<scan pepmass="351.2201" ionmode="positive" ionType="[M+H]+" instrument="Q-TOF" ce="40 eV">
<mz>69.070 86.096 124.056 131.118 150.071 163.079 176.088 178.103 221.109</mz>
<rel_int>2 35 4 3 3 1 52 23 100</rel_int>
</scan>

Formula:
C18H27FN4O2
Structure, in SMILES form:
CC(C)(C)C(NC(=O)NCC1CCN(c2ccc(F)cc2)C1)C(N)=O
